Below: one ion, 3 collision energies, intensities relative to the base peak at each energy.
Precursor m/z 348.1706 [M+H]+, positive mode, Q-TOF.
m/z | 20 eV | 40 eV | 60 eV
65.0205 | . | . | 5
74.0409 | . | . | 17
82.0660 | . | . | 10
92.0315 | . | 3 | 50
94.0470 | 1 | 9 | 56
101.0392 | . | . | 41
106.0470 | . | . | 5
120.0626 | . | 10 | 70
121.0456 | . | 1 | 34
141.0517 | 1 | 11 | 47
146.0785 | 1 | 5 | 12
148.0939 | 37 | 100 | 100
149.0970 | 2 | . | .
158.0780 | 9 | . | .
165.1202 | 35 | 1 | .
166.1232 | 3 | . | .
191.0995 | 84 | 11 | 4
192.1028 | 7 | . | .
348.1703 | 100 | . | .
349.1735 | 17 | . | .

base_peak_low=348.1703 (C16H22F4N3O+); base_peak_high=148.0939 (C7H12F2N+)
State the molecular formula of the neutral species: C16H21F4N3O
Write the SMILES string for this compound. O=C(NCCc1ccc(F)cc1F)NC1CCN(CC(F)F)CC1
Molecule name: 3-[1-(2,2-difluoroethyl)piperidin-4-yl]-1-[2-(2,4-difluorophenyl)ethyl]urea
